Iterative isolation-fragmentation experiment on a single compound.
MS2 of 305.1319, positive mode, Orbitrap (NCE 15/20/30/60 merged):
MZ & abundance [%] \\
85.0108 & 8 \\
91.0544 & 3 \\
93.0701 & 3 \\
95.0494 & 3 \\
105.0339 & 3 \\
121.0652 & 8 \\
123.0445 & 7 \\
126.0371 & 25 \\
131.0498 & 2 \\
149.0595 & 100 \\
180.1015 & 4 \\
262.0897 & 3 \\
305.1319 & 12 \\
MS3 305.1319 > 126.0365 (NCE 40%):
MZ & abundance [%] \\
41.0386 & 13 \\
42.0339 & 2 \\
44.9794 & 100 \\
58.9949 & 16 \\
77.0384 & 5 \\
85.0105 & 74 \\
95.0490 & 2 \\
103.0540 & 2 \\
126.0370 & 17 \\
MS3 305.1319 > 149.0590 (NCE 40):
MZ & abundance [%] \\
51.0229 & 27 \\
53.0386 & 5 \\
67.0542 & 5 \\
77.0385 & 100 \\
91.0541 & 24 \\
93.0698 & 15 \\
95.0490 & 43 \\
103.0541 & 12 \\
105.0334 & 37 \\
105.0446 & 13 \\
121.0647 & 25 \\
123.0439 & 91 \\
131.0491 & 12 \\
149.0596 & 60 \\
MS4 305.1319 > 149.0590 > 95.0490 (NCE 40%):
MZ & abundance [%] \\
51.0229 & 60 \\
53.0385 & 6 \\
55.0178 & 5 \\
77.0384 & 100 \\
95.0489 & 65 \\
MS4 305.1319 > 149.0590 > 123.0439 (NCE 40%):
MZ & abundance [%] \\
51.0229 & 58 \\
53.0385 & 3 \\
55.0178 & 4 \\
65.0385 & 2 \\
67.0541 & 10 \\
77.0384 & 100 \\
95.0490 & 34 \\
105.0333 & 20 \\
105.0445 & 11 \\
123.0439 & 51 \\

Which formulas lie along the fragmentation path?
C16H21N2O2S+ -(C10H13NO2)-> C6H8NS+
C16H21N2O2S+ -(C7H12N2S)-> C9H9O2+ -(C3H2O)-> C6H7O+
C16H21N2O2S+ -(C7H12N2S)-> C9H9O2+ -(C2H2)-> C7H7O2+
{"adduct": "[M+H]+", "formula": "C16H20N2O2S", "smiles": "Cc1nc(C)c(CN(C)Cc2ccc3c(c2)OCCO3)s1"}
